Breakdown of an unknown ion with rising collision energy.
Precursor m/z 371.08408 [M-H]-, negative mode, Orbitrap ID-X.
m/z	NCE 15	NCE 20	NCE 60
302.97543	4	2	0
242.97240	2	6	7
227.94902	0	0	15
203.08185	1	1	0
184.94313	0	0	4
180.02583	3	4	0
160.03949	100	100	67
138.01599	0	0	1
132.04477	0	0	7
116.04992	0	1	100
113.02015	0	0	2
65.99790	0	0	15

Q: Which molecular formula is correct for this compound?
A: C19H14F2N2O4
Q: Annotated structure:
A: O=C(CNC(=O)c1ccccc1)OCc1cc(-c2ccc(F)cc2F)on1
